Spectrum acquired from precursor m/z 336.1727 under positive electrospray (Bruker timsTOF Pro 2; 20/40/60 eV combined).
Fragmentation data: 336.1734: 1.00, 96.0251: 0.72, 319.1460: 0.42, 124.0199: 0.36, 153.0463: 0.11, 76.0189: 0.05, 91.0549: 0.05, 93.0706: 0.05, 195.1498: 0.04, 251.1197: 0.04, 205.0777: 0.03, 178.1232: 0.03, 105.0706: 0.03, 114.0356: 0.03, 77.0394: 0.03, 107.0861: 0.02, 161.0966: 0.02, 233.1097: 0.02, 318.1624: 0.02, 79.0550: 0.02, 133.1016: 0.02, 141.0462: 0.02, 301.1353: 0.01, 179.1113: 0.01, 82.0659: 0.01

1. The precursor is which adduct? [M+H]+
2. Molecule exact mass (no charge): 335.1645
3. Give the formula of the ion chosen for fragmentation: C17H23FN3O3+
4. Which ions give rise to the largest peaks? 319.1460 C17H20FN2O3+; 124.0199 C6H3FNO+; 96.0251 C5H3FN+
5. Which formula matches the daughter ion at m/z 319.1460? C17H20FN2O3+
6. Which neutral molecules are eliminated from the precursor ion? H3N (ammonia) to 319.1460
7. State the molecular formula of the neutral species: C17H22FN3O3
8. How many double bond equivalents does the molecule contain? 8
9. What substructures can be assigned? amide; pyridine; piperidine; aryl fluoride
10. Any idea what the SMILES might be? C1CC(CC2OCCC2C(N)=O)CCN1C(=O)c1ccc(F)cn1
11. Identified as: (2R,3R)-2-{[1-(5-fluoropyridine-2-carbonyl)piperidin-4-yl]methyl}oxolane-3-carboxamide
